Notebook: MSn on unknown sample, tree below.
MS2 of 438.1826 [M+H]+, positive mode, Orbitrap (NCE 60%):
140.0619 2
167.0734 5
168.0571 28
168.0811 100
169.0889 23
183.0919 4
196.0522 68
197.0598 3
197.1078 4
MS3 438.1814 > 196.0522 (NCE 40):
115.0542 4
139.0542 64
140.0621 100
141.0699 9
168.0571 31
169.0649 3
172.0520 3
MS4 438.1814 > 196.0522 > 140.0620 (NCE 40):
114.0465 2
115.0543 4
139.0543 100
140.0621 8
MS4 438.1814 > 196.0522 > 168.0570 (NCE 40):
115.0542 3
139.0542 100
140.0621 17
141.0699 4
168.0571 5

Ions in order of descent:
C27H24N3O3+ -(C14H16N3O)-> C13H8O2+ -(C2O2)-> C11H8+
C27H24N3O3+ -(C14H16N3O)-> C13H8O2+ -(CO)-> C12H8O+
Q: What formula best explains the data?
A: C27H23N3O3
Q: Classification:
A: Benzene and substituted derivatives / Biphenyls and derivatives
Q: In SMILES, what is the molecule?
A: CN(Cc1cccc(-c2ccncc2)c1)C(=O)Oc1ccc(-c2ccc(C(N)=O)cc2)cc1
